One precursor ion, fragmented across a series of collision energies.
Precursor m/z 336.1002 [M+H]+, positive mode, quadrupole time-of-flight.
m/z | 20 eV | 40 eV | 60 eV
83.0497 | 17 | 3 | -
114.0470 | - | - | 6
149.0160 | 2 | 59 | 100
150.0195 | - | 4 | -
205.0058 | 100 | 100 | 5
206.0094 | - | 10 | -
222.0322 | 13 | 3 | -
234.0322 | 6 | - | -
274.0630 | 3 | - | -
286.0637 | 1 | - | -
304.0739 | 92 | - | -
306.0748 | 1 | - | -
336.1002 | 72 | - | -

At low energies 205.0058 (C11H6ClO2+) dominates the spectrum; 149.0160 (C9H6Cl+) does so at high energies.
Product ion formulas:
304.0739 C16H15ClNO3+, 222.0322 C11H9ClNO2+, 205.0058 C11H6ClO2+, 149.0160 C9H6Cl+, 83.0497 C5H7O+
Identify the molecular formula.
C17H18ClNO4
Q: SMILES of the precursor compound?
COC1CCOCC1NC(=O)c1ccc(-c2ccccc2Cl)o1
